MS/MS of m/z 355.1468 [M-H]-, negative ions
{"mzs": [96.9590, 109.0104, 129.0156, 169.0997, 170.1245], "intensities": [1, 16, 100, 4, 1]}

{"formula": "C17H22F2N2O4", "precursor_ion": "C17H21F2N2O4-", "fragments": "129.0156 C6H3F2O-", "smiles": "CC(Oc1cccc(F)c1F)C(=O)N1CCN(CCCC(=O)O)CC1", "instrument": "Bruker timsTOF Pro 2", "collision_energy": "60 eV", "ccs": "192.4"}
